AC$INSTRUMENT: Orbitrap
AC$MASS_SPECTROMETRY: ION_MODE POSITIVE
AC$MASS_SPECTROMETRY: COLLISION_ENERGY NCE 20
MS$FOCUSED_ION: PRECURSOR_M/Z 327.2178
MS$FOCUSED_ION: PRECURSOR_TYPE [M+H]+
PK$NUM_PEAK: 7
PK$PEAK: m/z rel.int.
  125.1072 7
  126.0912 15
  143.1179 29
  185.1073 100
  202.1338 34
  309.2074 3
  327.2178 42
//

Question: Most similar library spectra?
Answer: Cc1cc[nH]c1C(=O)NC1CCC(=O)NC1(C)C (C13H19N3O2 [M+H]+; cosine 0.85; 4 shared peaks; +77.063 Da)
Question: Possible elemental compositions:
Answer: C19H26N4O (-0.4 ppm), C9H24F2N10O (+0.8 ppm), C19H34S2 (+1.0 ppm), C12H23FN10 (+4.3 ppm), C16H32F2O2S (+4.3 ppm); 11 CHNOPSFCl formulas within 5 ppm
Question: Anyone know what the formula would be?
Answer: C19H26N4O
Question: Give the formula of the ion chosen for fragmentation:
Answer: C19H27N4O+
Question: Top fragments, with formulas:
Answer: 202.1338 C12H16N3+, 185.1073 C12H13N2+, 143.1179 C7H15N2O+
Question: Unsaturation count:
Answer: 9
Question: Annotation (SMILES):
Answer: CCC(NC(=O)CCC1CCNC1)c1ncc(-c2ccccc2)[nH]1
